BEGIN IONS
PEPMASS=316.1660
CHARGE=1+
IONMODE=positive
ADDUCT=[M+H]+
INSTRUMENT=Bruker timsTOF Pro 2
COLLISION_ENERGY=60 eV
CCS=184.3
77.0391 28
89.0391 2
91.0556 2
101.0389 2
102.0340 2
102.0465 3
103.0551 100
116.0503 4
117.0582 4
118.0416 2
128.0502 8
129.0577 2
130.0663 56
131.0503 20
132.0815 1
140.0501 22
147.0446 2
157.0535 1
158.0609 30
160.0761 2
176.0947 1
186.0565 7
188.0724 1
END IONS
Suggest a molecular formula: C17H21N3O3. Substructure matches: amide; alcohol; tertiary amine; pyridine; piperazine; furan. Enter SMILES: C1CN(CCO)CCN1C(=O)c1ccc(-c2ccco2)nc1C.
